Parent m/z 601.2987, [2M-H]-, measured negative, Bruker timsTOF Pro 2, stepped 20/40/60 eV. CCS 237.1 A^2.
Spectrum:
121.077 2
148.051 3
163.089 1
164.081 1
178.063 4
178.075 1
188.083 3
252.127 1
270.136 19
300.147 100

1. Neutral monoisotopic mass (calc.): 301.1539
2. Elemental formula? C15H19N5O2
3. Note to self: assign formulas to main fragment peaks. 300.147 C15H18N5O2-, 270.136 C14H16N5O-, 178.063 C8H8N3O2-
4. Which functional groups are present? amide; pyrazole
5. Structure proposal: CCc1nnc(C)cc1C(=O)NC1CCOC1c1ccn[nH]1
